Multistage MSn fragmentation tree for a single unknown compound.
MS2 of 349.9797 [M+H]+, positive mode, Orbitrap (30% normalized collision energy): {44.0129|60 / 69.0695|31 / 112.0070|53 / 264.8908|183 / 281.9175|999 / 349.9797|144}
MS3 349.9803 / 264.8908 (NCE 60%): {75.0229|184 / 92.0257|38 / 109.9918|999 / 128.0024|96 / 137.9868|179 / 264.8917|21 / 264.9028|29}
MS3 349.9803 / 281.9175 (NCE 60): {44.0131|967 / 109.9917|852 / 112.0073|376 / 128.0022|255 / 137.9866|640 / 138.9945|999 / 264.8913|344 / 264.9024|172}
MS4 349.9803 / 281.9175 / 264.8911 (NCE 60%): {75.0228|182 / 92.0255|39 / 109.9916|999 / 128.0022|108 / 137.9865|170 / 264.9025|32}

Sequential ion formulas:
C12H14ClINO+, minus C5H11N gives C7H3ClIO+
C12H14ClINO+, minus C5H8 gives C7H6ClINO+, minus H3N gives C7H3ClIO+
{"formula": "C12H13ClINO", "smiles": "O=C(NC1CCCC1)c1cc(I)ccc1Cl"}
